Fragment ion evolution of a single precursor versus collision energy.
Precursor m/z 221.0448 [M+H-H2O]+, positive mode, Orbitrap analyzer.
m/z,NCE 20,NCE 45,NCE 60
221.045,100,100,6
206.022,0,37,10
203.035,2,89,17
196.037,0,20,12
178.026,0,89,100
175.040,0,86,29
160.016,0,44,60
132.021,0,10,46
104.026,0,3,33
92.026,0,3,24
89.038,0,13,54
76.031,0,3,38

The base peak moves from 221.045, C11H9O5+, at the lowest energy to 178.026, C9H6O4+, at the highest.
Top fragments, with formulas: 206.022 C10H6O5+, 203.035 C11H7O4+, 196.037 C9H8O5+, 178.026 C9H6O4+, 175.040 C10H7O3+, 160.016 C9H4O3+, 132.021 C8H4O2+, 104.026 C7H4O+. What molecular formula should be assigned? C11H10O6. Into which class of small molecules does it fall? Benzoic acids and derivatives. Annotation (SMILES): COc1cc2c(c(O)c1C(=O)O)C(=O)OCC2.
